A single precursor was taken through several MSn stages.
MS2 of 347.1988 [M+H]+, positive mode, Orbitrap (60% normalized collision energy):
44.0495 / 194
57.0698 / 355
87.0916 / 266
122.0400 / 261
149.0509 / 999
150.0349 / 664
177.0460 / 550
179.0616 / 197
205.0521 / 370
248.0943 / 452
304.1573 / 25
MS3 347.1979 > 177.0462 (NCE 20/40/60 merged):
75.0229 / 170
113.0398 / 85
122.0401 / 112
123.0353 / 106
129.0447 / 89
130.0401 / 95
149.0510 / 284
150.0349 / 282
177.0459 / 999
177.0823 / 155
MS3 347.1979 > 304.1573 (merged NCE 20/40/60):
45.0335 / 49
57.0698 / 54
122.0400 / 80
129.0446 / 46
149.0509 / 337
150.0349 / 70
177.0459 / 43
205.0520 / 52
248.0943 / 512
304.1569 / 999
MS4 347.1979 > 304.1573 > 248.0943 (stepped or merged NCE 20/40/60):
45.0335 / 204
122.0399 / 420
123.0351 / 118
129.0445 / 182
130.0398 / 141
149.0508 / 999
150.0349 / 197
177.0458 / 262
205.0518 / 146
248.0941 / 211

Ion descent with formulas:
C17H24FN6O+ -(C2H5N)-> C15H19FN5O+ -(C4H8)-> C11H11FN5O+
FORMULA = C17H23FN6O
SMILES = c1cccc(Nc2n[nH]nc2C(=O)N2CCN(CC(C)C)CC2)c1F
